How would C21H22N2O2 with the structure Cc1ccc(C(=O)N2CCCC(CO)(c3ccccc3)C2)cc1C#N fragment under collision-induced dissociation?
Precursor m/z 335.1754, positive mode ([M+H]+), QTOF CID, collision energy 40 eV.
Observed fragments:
ProductMz:
144.0448,116.0501,91.0547,89.0390
norm. int.:
100,25,10,5
assignment:
C9H6NO+,C8H6N+,C7H7+,C7H5+
